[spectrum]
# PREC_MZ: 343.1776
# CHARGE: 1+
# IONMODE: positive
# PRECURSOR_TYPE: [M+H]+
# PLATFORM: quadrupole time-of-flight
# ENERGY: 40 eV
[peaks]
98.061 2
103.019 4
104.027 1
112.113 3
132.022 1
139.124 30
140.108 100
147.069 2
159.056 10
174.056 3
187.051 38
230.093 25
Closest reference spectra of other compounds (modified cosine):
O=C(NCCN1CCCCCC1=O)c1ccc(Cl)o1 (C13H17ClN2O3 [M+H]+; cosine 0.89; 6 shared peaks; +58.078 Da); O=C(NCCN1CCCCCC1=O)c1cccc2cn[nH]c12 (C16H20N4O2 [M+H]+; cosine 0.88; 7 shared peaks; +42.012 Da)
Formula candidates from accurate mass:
C18H22N4O3 (+3.3 ppm), C12H23N8O2P (+6.3 ppm), C23H22N2O (-8.4 ppm); 47 CHNOPSFCl formulas within 10 ppm
Top-ranked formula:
C18H22N4O3
What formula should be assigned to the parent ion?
C18H23N4O3+
Fragment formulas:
187.051 C10H7N2O2+; 140.108 C8H14NO+; 139.124 C8H15N2+
Which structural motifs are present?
amide, lactam, benzene ring
Annotated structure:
Cc1noc(-c2ccc(C(=O)NCCN3CCCCCC3=O)cc2)n1
